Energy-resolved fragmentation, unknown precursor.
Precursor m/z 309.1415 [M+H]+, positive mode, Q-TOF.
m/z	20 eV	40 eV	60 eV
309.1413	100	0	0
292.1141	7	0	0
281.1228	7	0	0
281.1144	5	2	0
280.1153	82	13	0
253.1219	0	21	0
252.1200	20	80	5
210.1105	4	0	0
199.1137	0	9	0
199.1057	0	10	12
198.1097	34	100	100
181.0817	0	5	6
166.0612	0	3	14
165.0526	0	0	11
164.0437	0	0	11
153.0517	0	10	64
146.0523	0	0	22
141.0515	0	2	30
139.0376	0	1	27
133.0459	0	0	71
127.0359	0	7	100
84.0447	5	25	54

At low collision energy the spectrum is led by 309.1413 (C16H19F2N2O2+); at high energy, 198.1097 (C11H14F2N+) takes over.
{"fragments": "280.1153 C15H16F2NO2+; 252.1200 C14H16F2NO+; 198.1097 C11H14F2N+; 166.0612 C10H8F2+; 165.0526 C10H7F2+; 164.0437 C10H6F2+; 153.0517 C9H7F2+; 146.0523 C10H7F+", "formula": "C16H18F2N2O2", "smiles": "O=C1CC(C(=O)N2CCC(c3cccc(F)c3F)CC2)CN1"}
